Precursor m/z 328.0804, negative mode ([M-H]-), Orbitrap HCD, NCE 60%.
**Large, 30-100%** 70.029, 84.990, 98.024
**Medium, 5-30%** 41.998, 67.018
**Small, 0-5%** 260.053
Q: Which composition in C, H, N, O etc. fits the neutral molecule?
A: C15H14F3NO4
Q: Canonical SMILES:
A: c1cc(C(=O)NCC(C)(O)c2ccco2)ccc1OC(F)(F)F
